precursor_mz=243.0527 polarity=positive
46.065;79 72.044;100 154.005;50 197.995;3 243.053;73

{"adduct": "[M+H]+", "formula": "C10H11ClN2O3", "precursor_ion": "C10H12ClN2O3+", "fragments": "154.005 C7H5ClNO+, 72.044 C3H6NO+, 46.065 C2H8N+", "groups": "carboxylic acid, urea, benzene ring, aryl chloride", "smiles": "CN(C)C(=O)Nc1ccc(C(=O)O)c(Cl)c1", "instrument": "Orbitrap ID-X", "collision_energy": "20% (normalized)"}
